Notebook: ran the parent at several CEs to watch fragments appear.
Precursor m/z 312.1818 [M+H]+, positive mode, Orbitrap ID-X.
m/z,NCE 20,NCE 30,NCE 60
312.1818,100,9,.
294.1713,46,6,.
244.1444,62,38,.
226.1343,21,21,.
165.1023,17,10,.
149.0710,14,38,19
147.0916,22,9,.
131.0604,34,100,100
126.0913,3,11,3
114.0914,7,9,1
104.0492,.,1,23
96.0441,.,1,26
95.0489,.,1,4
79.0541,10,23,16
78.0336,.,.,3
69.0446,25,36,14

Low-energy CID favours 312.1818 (C17H22N5O+), whereas high-energy CID favours 131.0604 (C8H7N2+).
{"fragments": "294.1713 C17H20N5+; 244.1444 C14H18N3O+; 226.1343 C14H16N3+; 165.1023 C9H13N2O+; 149.0710 C8H9N2O+; 147.0916 C9H11N2+; 131.0604 C8H7N2+; 126.0913 C7H12NO+", "formula": "C17H21N5O", "smiles": "OC1CC(Cn2cccn2)CC1NCc1cc2ccccn2n1"}
